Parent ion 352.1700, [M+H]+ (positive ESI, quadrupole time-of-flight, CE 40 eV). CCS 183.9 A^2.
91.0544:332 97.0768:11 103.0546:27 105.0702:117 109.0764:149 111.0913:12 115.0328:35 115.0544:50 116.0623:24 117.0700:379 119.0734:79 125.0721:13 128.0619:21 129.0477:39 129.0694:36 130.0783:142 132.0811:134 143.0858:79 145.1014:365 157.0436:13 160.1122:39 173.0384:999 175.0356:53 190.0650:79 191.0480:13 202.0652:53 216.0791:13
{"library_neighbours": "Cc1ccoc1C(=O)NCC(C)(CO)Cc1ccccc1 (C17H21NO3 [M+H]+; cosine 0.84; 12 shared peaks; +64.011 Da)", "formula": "C17H25N3O3S", "fragments": "145.1014 C11H13+; 117.0700 C9H9+; 91.0544 C7H7+", "groups": "alcohol; sulfonamide; benzene ring; imidazole", "smiles": "C(C)n1cc(S(=O)(=O)NCC(CC(C)O)c2ccccc2)nc1C"}
